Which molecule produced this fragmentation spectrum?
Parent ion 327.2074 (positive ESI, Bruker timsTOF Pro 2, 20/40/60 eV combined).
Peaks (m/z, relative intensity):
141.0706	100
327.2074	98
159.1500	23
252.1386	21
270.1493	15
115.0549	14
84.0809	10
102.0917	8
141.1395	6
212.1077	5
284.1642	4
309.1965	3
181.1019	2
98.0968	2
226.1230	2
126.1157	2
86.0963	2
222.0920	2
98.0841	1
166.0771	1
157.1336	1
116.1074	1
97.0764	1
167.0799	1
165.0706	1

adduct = [M+H]+
formula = C20H26N2O2
groups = amide, alcohol, tertiary amine, benzene ring, piperazine
name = 1-[4-(2-hydroxypropyl)-3-methylpiperazin-1-yl]-2-(naphthalen-1-yl)ethan-1-one
smiles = CC(O)CN1CCN(C(=O)Cc2cccc3ccccc23)CC1C
